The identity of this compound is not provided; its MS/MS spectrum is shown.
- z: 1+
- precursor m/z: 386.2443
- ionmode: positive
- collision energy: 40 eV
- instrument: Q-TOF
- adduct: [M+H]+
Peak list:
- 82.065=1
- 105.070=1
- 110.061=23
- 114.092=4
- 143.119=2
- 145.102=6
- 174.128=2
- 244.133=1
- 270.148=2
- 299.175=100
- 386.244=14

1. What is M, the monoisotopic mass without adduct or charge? 385.2365
2. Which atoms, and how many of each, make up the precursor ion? C22H32N3O3+
3. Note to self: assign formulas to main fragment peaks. 299.175 C18H23N2O2+; 145.102 C11H13+; 110.061 C6H8NO+
4. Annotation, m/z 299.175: C18H23N2O2+
5. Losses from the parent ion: C4H9NO (morpholine) to 299.175
6. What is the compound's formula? C22H31N3O3
7. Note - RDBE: 9
8. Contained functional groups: amide; lactam; tertiary amine; benzene ring; morpholine; pyrrolidine
9. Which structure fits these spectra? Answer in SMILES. Cc1ccccc1C1CCCN1C(=O)C1CC(=O)N(CCN2CCOCC2)C1
10. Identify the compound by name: 4-[2-(2-methylphenyl)pyrrolidine-1-carbonyl]-1-[2-(morpholin-4-yl)ethyl]pyrrolidin-2-one
